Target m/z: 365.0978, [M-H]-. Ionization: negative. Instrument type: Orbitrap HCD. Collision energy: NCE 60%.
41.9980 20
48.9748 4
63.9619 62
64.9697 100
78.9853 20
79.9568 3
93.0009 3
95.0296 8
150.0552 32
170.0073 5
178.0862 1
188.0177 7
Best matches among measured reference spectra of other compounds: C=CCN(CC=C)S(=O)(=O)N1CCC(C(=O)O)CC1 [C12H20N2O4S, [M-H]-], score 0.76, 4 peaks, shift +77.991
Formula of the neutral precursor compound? C17H19FN2O4S
Q: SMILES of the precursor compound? COc1cccc(C(=O)NCCS(=O)(=O)NCc2ccc(F)cc2)c1
